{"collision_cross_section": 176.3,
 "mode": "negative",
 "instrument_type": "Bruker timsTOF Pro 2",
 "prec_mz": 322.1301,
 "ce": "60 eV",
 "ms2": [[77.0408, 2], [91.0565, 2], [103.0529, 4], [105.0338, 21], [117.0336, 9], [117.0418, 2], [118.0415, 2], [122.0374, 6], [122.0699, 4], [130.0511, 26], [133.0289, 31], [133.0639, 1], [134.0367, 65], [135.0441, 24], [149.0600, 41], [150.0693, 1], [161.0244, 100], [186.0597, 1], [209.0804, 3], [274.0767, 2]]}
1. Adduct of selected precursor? [M-H]-
2. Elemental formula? C16H21NO6
3. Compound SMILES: COc1ccc(CCC(=O)N2CCOCC2C(=O)O)cc1OC
